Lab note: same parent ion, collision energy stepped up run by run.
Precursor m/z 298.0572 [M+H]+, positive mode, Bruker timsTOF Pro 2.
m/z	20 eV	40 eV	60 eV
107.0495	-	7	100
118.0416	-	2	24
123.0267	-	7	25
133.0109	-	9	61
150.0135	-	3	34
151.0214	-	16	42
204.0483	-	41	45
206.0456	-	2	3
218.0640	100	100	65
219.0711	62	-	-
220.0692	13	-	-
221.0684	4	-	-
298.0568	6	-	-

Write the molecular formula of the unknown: C13H15NO3S2. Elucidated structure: CC(C)(c1nc(-c2ccc(O)cc2)cs1)S(C)(=O)=O. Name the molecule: 4-[2-(2-methanesulfonylpropan-2-yl)-1,3-thiazol-4-yl]phenol.
